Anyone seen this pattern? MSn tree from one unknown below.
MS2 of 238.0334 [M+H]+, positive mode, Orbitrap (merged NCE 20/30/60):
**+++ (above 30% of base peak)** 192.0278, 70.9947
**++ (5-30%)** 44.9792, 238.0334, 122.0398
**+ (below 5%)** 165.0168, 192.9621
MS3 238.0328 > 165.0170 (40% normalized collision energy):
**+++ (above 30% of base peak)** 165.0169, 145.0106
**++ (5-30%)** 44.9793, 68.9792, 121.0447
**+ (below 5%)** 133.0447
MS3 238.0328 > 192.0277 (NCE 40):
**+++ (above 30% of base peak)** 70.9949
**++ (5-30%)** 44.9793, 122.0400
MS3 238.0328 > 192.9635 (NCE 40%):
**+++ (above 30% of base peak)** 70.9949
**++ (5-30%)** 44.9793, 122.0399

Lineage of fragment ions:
C11H9FNO2S+ -(CH2O2)-> C10H7FNS+
Proposed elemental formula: C11H8FNO2S
Assigned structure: O=C(O)Cc1csc(-c2ccc(F)cc2)n1
